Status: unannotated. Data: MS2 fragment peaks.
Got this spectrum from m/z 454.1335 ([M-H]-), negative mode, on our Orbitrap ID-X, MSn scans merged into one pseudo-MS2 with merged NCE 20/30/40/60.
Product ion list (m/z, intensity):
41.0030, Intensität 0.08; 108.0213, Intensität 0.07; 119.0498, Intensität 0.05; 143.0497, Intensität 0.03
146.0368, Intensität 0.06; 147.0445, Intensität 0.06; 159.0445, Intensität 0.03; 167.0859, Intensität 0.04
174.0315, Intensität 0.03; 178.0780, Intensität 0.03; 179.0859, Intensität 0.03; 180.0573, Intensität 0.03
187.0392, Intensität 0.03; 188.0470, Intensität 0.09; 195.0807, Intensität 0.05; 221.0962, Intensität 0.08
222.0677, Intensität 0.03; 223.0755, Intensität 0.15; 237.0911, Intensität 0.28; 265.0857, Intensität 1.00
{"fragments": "265.0857 C17H13O3-; 237.0911 C16H13O2-; 223.0755 C15H11O2-; 188.0470 C11H8O3-; 41.0030 C2HO-", "formula": "C24H25NO6S", "smiles": "CSCCC(NC(=O)COc1ccc2c(C)c(Cc3ccccc3)c(=O)oc2c1)C(=O)O", "name": "EiM07-17099"}
